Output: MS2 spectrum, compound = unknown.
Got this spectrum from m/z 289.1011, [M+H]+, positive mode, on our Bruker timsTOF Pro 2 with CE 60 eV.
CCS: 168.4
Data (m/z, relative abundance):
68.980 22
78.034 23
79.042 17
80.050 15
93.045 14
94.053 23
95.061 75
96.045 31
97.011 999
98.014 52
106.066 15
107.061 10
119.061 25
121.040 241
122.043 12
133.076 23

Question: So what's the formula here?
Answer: C15H16N2O2S
Question: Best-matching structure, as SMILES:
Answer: O=C(C1CCCO1)N(Cc1ccsc1)c1cccnc1
